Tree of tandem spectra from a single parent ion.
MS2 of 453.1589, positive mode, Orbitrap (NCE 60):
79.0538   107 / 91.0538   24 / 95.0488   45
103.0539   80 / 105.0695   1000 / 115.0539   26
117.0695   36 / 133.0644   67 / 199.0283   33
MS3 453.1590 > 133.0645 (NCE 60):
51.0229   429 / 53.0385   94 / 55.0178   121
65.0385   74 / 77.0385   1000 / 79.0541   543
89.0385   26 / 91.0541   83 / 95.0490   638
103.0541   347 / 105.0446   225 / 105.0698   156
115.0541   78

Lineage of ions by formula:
C23H25N4O4S+ -(C14H16N4O3S)-> C9H9O+
Ion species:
[M+H]+
Formula:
C23H24N4O4S
Connectivity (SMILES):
Cn1c(=O)[nH]c(=O)c2c1nc(SCCc1ccccc1)n2CC(O)COc1ccccc1
